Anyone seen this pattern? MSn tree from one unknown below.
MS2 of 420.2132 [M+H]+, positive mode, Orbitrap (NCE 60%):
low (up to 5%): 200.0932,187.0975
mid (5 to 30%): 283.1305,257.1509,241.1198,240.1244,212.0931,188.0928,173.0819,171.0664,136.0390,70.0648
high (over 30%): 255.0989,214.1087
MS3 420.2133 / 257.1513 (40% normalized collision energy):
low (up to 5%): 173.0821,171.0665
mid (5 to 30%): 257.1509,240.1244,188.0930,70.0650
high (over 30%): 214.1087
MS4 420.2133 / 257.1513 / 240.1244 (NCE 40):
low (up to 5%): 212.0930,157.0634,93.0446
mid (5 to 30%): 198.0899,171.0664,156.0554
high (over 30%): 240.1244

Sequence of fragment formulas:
C22H26N7O2+, minus C9H9NO2 gives C13H17N6+, minus H3N gives C13H14N5+
Anyone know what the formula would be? C22H25N7O2. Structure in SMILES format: CCOc1ccccc1NC(=O)N1CCN(c2ccc(Nc3cccnc3)nn2)CC1.
